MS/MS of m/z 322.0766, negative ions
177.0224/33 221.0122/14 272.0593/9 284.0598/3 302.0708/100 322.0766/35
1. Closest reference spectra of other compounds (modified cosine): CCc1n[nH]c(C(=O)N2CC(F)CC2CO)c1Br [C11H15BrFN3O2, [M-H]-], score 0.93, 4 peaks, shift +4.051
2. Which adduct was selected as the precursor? [M-H]-
3. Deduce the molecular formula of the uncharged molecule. C15H15ClFN3O2
4. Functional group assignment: amide; alcohol; benzene ring; pyrrolidine; pyrazole; aryl chloride
5. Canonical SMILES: c1ccc(-c2cc(C(=O)N3CC(F)CC3CO)n[nH]2)c(Cl)c1
6. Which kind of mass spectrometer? Bruker timsTOF Pro 2
7. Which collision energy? stepped 20/40/60 eV
8. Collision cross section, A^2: 175.3
